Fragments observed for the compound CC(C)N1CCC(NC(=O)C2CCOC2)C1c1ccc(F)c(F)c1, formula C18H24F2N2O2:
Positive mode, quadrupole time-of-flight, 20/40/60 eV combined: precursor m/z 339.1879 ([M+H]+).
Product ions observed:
339.1888, 1.00 = C18H25F2N2O2+; 182.0782, 0.28 = C10H10F2N+; 224.1250, 0.18 = C13H16F2N+; 165.0515, 0.12 = C10H7F2+; 170.0784, 0.08 = C9H10F2N+
72.0810, 0.07 = C4H10N+; 145.0452, 0.07 = C10H6F+; 153.0514, 0.06 = C9H7F2+
CCS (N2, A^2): 179.7
